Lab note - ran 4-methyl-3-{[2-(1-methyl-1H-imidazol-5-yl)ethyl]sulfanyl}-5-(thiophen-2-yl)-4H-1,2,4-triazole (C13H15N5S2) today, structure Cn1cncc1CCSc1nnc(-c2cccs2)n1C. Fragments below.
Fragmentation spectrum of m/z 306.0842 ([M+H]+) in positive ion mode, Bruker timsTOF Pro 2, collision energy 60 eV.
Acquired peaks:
67.0421 8
68.0500 12
80.0504 4 C5H6N+
81.0451 3 C4H5N2+
81.0578 4
82.0656 11
94.0529 3 C5H6N2+
96.0686 2 C5H8N2+
109.0764 100 C6H9N2+
141.0484 2 C6H9N2S+
